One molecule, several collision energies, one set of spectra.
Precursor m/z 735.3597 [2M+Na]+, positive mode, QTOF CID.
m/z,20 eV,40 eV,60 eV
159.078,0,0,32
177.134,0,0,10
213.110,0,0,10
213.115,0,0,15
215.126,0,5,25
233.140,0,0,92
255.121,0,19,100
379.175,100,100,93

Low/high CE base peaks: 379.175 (C19H24N4NaO3+) / 255.121 (C12H16N4NaO+).
Elemental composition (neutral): C19H24N4O3. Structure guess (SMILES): COc1ccccc1OCC(=O)N1CCCC1c1ccc(N(C)C)nn1.
